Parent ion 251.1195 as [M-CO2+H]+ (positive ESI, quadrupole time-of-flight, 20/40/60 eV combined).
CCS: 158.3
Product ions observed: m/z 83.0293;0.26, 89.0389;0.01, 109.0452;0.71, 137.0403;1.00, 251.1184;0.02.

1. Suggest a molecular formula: C14H15FN2O4
2. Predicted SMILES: Cc1cc(C(=O)N2CCN(C(=O)C(=O)O)CC2)ccc1F
